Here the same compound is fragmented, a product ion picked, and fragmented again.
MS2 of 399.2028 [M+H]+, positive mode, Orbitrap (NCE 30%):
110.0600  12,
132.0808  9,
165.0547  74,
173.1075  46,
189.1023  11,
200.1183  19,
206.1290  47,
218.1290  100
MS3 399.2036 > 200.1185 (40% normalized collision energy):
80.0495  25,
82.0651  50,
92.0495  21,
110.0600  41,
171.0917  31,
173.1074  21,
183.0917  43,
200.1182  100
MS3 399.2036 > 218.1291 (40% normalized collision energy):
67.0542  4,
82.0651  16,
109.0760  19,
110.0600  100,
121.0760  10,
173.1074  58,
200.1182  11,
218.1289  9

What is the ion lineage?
C21H27N4O4+ -(C9H13NO4)-> C12H14N3+
C21H27N4O4+ -(C9H11NO3)-> C12H16N3O+
formula	C21H26N4O4
smiles	c1(C(=O)NCc2cccnc2N2CCC(C(N)=O)CC2)c(OC)cccc1OC
